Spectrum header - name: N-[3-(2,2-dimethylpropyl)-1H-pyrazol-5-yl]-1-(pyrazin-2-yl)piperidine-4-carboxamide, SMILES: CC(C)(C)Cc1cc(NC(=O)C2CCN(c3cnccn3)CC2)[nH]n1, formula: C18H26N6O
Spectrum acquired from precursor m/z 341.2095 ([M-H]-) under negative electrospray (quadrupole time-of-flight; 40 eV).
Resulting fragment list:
mz[94.041] = 102,
mz[95.049] = 30,
mz[152.119] = 999,
mz[178.099] = 156,
mz[188.083] = 35,
mz[246.161] = 40,
mz[284.140] = 34,
mz[341.210] = 237
